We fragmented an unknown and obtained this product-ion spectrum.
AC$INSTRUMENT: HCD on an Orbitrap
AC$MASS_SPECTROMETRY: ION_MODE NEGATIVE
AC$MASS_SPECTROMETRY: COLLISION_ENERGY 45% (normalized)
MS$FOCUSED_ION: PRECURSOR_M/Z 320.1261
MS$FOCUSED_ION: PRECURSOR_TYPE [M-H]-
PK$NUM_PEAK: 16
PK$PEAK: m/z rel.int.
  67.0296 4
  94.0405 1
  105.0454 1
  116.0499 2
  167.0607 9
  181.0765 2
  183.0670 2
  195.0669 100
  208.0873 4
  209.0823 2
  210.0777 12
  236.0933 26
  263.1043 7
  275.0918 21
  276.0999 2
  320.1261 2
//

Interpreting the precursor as [M-H]- gives M = 320.1261 + 1.0073, i.e. 321.1334 Da.
Note: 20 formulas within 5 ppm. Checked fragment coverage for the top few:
C12H20FN3O6 -0.7 ppm, 92%
C8H16F5N7O -0.8 ppm, 92%
C16H15N7O -1.3 ppm, 100%
C13H16FN7O2 -4.9 ppm, 72%
Top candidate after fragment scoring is C16H15N7O at -1.3 ppm with RDBE 13.
Fragment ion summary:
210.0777 C11H8N5-, loss of C5H6N2O
195.0669 C11H7N4-, loss of C5H7N3O
67.0296 C3H3N2-, loss of C13H11N5O
Substructures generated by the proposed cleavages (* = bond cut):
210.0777 *Nc1ccc2nnc(-c3ccccc3)n2n1
195.0669 *c1ccc2nnc(-c3ccccc3)n2n1
67.0296 *c1cnn(*)c1
The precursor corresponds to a C16H15N7O species with structure c1ccccc1-c1nnc2ccc(Nc3cnn(CCO)c3)nn12.
